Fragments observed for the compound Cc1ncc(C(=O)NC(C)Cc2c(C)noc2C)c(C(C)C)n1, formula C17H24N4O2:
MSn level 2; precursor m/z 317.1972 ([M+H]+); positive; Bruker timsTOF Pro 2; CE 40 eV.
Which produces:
peak 77.040 I=3
peak 79.055 I=3
peak 80.052 I=3
peak 81.058 I=5
peak 94.066 I=18
peak 96.082 I=25
peak 118.066 I=7
peak 121.077 I=7
peak 122.061 I=8
peak 135.093 I=13
peak 138.092 I=16
peak 145.077 I=21
peak 153.103 I=2
peak 163.088 I=100
peak 180.114 I=3
Ion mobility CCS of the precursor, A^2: 174.1
